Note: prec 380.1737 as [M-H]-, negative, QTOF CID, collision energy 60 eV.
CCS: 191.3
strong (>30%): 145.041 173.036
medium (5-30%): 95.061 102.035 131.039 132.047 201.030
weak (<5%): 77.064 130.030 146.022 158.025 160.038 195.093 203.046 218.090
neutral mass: 381.1801
formula: C20H23N5O3
groups: amide, benzene ring, pyrrolidine, imidazole, pyrimidine
smiles: CCc1nccn1CC1CCCN1C(=O)Cn1c(=O)[nH]c(=O)c2ccccc21
